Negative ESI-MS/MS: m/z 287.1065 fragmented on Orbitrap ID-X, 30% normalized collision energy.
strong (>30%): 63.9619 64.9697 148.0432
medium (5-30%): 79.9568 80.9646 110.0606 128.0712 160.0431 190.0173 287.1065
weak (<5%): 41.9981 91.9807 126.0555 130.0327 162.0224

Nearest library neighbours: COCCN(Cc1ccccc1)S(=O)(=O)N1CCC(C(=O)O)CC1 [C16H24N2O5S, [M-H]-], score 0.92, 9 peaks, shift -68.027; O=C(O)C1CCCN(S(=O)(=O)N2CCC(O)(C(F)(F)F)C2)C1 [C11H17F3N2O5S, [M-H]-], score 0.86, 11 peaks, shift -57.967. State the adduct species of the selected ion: [M-H]-. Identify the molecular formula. C12H20N2O4S. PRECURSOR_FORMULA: C12H19N2O4S-. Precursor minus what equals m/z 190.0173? C6H11N. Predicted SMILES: C=CCN(CC=C)S(=O)(=O)N1CCC(C(=O)O)CC1. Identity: 1-[bis(prop-2-en-1-yl)sulfamoyl]piperidine-4-carboxylic acid.
